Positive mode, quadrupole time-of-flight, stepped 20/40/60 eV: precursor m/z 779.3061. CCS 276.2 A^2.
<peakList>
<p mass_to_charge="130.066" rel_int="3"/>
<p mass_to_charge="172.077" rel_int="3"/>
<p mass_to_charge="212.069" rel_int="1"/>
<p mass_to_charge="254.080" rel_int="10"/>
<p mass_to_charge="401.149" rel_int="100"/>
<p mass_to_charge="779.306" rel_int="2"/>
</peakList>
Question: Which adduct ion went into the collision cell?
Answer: [2M+Na]+
Question: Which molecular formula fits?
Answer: C22H22N2O4
Question: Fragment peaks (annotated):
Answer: 254.080 C13H13NNaO3+
Question: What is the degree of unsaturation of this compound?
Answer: 13
Question: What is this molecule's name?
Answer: 2-[2-(2-acetyl-1,2-dihydroisoquinolin-1-yl)acetamido]-3-phenylpropanoic acid
Question: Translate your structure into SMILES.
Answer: O=C(O)C(Cc1ccccc1)NC(=O)CC1c2ccccc2C=CN1C(C)=O
